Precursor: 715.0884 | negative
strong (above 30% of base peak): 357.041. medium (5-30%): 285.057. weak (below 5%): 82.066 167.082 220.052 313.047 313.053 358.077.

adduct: [2M-H]-
formula: C15H16Cl2N2O4
fragments: 357.041 C15H15Cl2N2O4-; 285.057 C13H15Cl2N2O-
smiles: C(=O)(c1cccc(Cl)c1Cl)N1CC(C(=O)NC)CCC1C(=O)O
name: (2S,5S)-1-(2,3-dichlorobenzoyl)-5-(methylcarbamoyl)piperidine-2-carboxylic acid
instrument: Bruker timsTOF Pro 2
collision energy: stepped 20/40/60 eV
ccs: 256.7
